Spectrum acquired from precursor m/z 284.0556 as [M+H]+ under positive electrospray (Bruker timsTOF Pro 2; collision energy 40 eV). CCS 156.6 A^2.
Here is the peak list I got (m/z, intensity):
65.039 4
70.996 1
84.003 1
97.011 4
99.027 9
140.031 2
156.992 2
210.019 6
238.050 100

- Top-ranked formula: C13H11F2NO2S
- Canonical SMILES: OC(=O)C(C)(C)c1csc(-c2cc(F)ccc2F)n1
